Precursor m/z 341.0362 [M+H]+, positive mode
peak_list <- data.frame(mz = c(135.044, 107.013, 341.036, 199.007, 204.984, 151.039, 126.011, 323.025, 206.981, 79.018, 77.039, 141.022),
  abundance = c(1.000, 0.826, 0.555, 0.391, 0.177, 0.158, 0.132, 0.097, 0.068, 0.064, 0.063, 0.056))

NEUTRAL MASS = 340.0285
FORMULA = C14H13ClN2O4S
FRAGMENTS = 199.007 C8H7O4S+, 135.044 C8H7O2+, 107.013 C6H3O2+
DIAGNOSTIC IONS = 77.039 = phenyl
SMILES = O=S(=O)(NCc1ncccc1Cl)c1ccc2c(c1)OCCO2
INSTRUMENT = Bruker timsTOF Pro 2
COLLISION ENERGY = 20/40/60 eV combined
CCS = 174.9
